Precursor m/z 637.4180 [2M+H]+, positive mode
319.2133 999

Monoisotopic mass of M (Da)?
318.2056
Neutral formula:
C17H26N4O2
Top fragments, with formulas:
319.2133 C17H27N4O2+
MS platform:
Bruker timsTOF Pro 2
Which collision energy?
40 eV
CCS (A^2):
260.4
